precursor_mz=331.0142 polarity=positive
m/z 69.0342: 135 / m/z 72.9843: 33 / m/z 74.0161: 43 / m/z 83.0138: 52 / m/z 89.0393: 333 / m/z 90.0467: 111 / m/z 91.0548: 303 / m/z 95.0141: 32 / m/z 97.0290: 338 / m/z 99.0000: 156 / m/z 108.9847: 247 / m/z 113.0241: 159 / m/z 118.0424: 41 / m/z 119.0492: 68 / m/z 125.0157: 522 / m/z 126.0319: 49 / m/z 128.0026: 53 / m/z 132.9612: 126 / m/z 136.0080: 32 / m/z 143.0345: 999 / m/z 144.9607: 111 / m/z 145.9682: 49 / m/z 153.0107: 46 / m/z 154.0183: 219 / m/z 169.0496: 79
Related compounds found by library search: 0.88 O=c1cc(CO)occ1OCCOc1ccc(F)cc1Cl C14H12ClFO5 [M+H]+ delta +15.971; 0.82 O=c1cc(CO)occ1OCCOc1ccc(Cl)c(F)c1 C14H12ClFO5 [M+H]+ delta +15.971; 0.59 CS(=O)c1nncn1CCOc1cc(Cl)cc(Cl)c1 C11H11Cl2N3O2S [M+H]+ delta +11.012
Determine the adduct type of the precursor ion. [M+H]+
MolecularFormula: C14H12Cl2O5
Deduced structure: O=c1cc(CO)occ1OCCOc1cc(Cl)ccc1Cl
MS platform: Bruker timsTOF Pro 2
Collision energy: 60 eV
CCS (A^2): 172.2
